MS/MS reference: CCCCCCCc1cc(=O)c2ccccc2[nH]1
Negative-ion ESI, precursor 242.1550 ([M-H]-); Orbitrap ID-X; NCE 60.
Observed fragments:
big peaks (above 30% of base peak): 157.053 [C10H7NO-],242.154 [C16H20NO-] | mid-size peaks (5-30%): 143.037 [C9H5NO-],158.060 [C10H8NO-],170.060 [C11H8NO-] | small peaks (below 5%): 144.045 [C9H6NO-]
